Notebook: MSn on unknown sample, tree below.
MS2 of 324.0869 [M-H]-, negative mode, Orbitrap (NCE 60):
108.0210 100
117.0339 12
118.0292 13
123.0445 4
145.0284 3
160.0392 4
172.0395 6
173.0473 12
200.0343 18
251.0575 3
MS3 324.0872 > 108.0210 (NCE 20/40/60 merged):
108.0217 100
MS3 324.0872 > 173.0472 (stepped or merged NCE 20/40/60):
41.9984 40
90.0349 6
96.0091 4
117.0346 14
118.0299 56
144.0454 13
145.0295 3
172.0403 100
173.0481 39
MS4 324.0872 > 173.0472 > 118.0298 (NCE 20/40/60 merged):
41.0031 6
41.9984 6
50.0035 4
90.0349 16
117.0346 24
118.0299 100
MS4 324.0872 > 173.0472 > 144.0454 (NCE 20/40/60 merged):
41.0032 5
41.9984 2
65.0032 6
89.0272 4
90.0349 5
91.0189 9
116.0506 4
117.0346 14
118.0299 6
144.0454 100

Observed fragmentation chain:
C18H14NO5- -(C12H10NO3)-> C6H4O2-
C18H14NO5- -(C8H7O3)-> C10H7NO2- -(C3H3O)-> C7H4NO-
C18H14NO5- -(C8H7O3)-> C10H7NO2- -(CHO)-> C9H6NO-
Question: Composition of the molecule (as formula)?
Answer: C18H15NO5
Question: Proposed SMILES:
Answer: COc1ccc(OCC(=O)Nc2cc(=O)oc3ccccc23)cc1
